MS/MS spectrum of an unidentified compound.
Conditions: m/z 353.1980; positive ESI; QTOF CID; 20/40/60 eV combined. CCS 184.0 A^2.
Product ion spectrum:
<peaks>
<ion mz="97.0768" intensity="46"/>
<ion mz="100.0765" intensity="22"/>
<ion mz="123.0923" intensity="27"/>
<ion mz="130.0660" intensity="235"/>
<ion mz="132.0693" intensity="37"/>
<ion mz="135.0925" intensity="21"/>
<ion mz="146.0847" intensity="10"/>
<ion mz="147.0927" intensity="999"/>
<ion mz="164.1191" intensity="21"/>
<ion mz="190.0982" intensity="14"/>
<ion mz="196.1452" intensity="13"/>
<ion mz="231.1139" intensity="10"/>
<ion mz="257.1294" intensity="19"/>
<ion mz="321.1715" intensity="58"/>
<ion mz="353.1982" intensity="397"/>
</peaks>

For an [M+H]+ ion, the uncharged species has mass 353.1980 - 1.0073 = 352.1907 Da.
40 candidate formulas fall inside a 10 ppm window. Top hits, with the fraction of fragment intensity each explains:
C17H25FN4O3 -1.0 ppm, 95%
C20H24N4O2 +2.3 ppm, 100%
C13H21FN10O +6.6 ppm, 100%
Fragment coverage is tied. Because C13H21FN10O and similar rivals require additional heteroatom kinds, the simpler C20H24N4O2 is chosen (+2.3 ppm; RDBE 11).
Fragment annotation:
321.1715 C19H21N4O+, loss of methanol (CH4O)
147.0927 C9H11N2+, loss of C11H14N2O2
132.0693 C8H8N2+, loss of C12H17N2O2
130.0660 C9H8N+, loss of C11H17N3O2; indolylmethyl (quinolinium)
97.0768 C5H9N2+, loss of C15H16N2O2
Annotation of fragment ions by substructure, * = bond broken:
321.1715 *C1CC(c2nc(C)c(C)[nH]2)N(C(=O)Cc2c[nH]c3ccccc23)C1
130.0660 *Cc1c[nH]c2ccccc12
97.0768 *c1nc(C)c(C)[nH]1
So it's COC1CC(c2nc(C)c(C)[nH]2)N(C(=O)Cc2c[nH]c3ccccc23)C1, which fits C20H24N4O2.
Stereochemical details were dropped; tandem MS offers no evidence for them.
